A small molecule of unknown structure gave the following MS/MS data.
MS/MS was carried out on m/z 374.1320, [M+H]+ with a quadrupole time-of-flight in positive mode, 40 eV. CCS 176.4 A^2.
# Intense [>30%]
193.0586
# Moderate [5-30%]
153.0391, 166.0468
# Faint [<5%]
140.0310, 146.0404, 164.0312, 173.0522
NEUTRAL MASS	373.1238
FORMULA	C19H17F2N3O3
RDBE	12
SMILES	CNC(=O)COc1cccc(OCc2ccn(-c3ccc(F)cc3F)n2)c1
NAME	2-(3-{[1-(2,4-difluorophenyl)-1H-pyrazol-3-yl]methoxy}phenoxy)-N-methylacetamide
